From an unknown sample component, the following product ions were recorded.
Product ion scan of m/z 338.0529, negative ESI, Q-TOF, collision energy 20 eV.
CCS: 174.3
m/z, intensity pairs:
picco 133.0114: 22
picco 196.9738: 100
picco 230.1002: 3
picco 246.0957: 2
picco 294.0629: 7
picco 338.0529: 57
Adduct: [M-H]-
Neutral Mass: 339.0599
Precursor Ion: C15H16NO4S2-
Fragments: 294.0629 C14H16NO2S2-, 196.9738 C8H5O2S2-, 133.0114 C8H5S-
Neutral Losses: CO2 (carbon dioxide) to 294.0629
Formula: C15H17NO4S2
Rdbe: 8
Groups: carboxylic acid; sulfonamide; benzene ring; piperidine; thiophene
Smiles: CC1CCCN(S(=O)(=O)c2csc3ccccc23)C1C(=O)O
